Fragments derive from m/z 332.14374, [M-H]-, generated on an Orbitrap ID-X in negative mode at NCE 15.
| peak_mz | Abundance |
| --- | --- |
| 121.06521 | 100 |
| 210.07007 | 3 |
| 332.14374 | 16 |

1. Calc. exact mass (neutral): 333.1511
2. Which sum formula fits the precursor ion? C17H22N3O2S-
3. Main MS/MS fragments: 210.07007 C9H12N3OS-; 121.06521 C8H9O-
4. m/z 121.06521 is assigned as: C8H9O-
5. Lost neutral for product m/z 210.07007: C8H10O
6. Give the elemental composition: C17H23N3O2S
7. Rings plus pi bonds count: 8
8. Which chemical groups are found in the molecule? amide; benzene ring
9. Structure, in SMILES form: C(CCOc1ccc(C)cc1C)C(=O)Nc1nnc(C(C)C)s1
